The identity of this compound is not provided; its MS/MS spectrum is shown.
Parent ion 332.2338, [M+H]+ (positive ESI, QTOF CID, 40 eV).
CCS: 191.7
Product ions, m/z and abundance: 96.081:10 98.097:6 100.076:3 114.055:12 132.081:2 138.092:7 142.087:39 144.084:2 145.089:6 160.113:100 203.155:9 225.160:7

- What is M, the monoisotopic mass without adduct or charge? 331.2260
- Assign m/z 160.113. C11H14N+
- Molecular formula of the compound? C19H29N3O2
- Ring/double-bond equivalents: 7
- Groups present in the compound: amide, tertiary amine, aniline nitrogen, benzene ring, piperidine, morpholine
- SMILES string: Cc1cccc(NC2CCN(CCC(=O)N3CCOCC3)CC2)c1
